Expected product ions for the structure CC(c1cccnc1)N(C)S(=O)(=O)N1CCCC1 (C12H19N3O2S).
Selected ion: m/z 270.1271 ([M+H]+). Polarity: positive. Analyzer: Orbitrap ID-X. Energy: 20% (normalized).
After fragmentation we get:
106.065	5	C7H8N+
108.080	23	C7H10N+
135.091	10	C8H11N2+
270.127	100	C12H20N3O2S+
